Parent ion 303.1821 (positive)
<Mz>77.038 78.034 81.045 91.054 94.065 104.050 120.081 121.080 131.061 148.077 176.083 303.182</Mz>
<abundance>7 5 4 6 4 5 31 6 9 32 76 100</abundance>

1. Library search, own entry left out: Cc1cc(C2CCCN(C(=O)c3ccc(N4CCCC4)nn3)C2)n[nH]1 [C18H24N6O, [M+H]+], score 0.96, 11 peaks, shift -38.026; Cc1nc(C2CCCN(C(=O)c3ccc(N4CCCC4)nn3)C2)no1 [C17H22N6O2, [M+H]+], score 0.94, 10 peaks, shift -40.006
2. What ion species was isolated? [M+H]+
3. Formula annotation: C16H22N4O2
4. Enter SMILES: O=C(c1ccc(N2CCCC2)nn1)N1CCC2(CCOC2)C1
5. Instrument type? Bruker timsTOF Pro 2
6. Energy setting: 20/40/60 eV combined
7. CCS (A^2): 176.3
